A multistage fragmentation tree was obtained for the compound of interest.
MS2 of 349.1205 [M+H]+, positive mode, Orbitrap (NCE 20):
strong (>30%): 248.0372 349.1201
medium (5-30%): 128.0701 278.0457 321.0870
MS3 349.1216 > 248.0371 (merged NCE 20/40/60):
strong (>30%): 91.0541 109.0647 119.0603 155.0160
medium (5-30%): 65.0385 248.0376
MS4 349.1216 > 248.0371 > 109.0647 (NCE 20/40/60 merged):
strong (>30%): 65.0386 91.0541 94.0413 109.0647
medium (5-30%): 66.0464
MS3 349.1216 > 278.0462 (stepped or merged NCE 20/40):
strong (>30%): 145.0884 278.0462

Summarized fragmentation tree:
C17H21N2O4S+ -(C5H11NO)-> C12H10NO3S+
formula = C17H20N2O4S
smiles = Cc1ccc(S(=O)(=O)n2ccc(C(=O)N3CCC(CO)C3)c2)cc1
